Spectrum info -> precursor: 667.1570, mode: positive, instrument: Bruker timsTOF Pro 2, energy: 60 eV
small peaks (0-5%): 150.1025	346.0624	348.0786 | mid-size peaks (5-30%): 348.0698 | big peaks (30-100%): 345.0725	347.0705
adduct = [2M+Na]+
formula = C14H15ClN4O3
smiles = C1(=O)C(NC(=O)c2ccc(Cl)o2)CCCN1c1ccn(C)n1
name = 5-chloro-N-[1-(1-methyl-1H-pyrazol-3-yl)-2-oxopiperidin-3-yl]furan-2-carboxamide
